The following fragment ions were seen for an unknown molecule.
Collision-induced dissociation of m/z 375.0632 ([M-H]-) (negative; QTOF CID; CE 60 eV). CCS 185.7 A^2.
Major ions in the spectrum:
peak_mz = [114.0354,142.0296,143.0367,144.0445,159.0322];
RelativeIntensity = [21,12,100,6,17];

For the [M-H]- case the neutral comes to 375.0632 + 1.0073 = 376.0705 Da.
formula_candidates=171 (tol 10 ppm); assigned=C18H14F2N2O3S; error=+3.1 ppm; rdbe=12
Proposed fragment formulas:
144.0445 C9H6NO-, loss of C9H7F2NO2S
142.0296 C9H4NO-, loss of C9H9F2NO2S
114.0354 C8H4N-, loss of C10H9F2NO3S
Annotation: O=c1ccc2cc(S(=O)(=O)N3CCc4c(F)cc(F)cc4C3)ccc2[nH]1, C18H14F2N2O3S
